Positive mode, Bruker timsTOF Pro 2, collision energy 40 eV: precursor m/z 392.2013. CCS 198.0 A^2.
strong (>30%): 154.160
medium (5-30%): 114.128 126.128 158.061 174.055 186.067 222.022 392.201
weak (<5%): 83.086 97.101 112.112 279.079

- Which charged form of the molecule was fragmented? [M+H]+
- Formulas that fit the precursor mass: C11H31FN7O3PS (+2.4 ppm), C20H29N3O3S (+2.7 ppm), C23H25F4N (+4.4 ppm), C20H26FN3O4 (+8.4 ppm), C12H28F3N7O2S (-9.5 ppm); 74 CHNOPSFCl formulas within 10 ppm
- Give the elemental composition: C20H29N3O3S
- For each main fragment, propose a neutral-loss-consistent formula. 222.022 C10H8NO3S+, 158.061 C10H8NO+, 154.160 C10H20N+, 126.128 C8H16N+, 114.128 C7H16N+
- Connectivity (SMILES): n1c(-c2ccc(S(=O)(=O)NC(C)CN3CC(C)CC(C)C3)cc2)coc1C
